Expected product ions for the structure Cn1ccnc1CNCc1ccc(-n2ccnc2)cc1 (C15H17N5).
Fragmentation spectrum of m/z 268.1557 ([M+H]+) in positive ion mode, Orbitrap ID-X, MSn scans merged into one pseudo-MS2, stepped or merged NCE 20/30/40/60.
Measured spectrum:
{"msms": {"42.0339": [0.07, "C2H4N+"], "51.0229": 0.06, "54.0338": 0.24, "77.0385": [0.04, "C6H5+"], "89.0385": [0.08, "C7H5+"], "90.0464": [0.10, "C7H6+"], "95.0491": 0.20, "95.0603": [0.96, "C5H7N2+"], "103.0542": [0.24, "C8H7+"], "105.0572": [0.03, "C7H7N+"], "130.0651": 0.43, "157.0760": [1.00, "C10H9N2+"], "158.0838": [0.09, "C10H10N2+"], "172.0870": [0.08, "C10H10N3+"], "186.1026": [0.09, "C11H12N3+"], "268.1558": [0.24, "C15H18N5+"]}}
